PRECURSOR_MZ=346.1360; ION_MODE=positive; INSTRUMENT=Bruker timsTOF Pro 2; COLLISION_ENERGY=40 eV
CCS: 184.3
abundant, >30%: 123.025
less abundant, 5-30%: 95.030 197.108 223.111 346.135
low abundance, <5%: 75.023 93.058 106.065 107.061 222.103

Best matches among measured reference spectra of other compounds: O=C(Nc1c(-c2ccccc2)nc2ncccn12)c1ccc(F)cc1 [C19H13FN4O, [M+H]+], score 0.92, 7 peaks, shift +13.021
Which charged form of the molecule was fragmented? [M+H]+
MONOISOTOPIC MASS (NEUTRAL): 345.1277
Candidate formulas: C12H19N5O7 (+0.8 ppm), C21H16FN3O (+2.8 ppm), C24H15N3 (+6.2 ppm); 66 CHNOPSFCl formulas within 10 ppm
Assigned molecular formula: C21H16FN3O
How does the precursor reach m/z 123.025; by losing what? C14H13N3
DBE: 15
Top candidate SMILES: Cc1cccn2c(NC(=O)c3ccc(F)cc3)c(-c3ccccc3)nc12
